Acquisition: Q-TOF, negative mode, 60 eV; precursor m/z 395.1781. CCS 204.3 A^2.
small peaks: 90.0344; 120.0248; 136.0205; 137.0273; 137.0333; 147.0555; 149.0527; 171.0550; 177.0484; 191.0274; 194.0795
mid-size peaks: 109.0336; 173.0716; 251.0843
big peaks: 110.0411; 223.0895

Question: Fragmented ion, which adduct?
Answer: [M-H]-
Question: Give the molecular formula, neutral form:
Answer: C23H25FN2O3
Question: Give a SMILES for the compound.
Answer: CC1(C(=O)Nc2ccc(C(=O)N3CCOCC3)c(F)c2)CCCc2ccccc21
